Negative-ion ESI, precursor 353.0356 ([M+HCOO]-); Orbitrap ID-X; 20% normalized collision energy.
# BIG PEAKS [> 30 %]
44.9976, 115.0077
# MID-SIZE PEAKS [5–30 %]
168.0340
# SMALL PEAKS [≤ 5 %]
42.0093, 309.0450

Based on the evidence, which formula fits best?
C8H8N10S2
Annotated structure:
Cn1nnnc1Sc1ccc(Sc2nnnn2C)nn1
Identify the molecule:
3,6-bis[(1-methyl-1H-tetraazol-5-yl)sulfanyl]pyridazine
